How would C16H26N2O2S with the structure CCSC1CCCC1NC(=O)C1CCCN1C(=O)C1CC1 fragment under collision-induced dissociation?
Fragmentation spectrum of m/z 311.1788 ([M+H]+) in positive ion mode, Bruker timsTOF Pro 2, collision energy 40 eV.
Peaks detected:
s (above 30% of base peak): 70.0651 [C4H8N+], 138.0917 [C8H12NO+]. m (5-30%): 69.0335 [C4H5O+]. w (below 5%): 129.0734 [C7H13S+], 146.0997 [C7H16NS+].
Ion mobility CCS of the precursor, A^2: 174.8
